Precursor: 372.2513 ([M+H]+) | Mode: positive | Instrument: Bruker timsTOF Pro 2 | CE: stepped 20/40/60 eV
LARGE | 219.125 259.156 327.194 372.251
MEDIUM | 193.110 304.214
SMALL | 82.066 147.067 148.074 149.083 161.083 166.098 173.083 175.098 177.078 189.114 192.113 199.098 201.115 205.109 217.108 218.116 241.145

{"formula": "C19H29N7O", "groups": "alcohol; tertiary amine; aniline nitrogen; pyrrolidine; imidazole; pyrimidine", "smiles": "CN(C)CC1CC(O)CN1c1cc(NC2CC(Cn3ccnc3)C2)ncn1"}
